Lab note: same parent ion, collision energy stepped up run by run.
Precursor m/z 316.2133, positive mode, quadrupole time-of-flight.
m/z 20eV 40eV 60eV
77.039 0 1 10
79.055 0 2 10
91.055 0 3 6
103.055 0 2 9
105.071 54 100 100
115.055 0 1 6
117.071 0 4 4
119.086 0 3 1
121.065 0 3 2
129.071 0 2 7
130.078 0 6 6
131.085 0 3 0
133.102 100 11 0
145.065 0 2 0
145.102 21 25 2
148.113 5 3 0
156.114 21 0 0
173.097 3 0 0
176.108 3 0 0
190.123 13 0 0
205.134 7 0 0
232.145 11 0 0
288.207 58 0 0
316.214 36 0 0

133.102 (C10H13+) dominates at low energy and 105.071 (C8H9+) at high energy.
1. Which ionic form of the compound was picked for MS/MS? [M+H]+
2. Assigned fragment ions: 190.123 C12H16NO+, 133.102 C10H13+, 105.071 C8H9+, 79.055 C6H7+
3. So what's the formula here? C17H25N5O
4. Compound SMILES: Cc1ccccc1CC(C)NC(=O)Cn1nnnc1C(C)(C)C
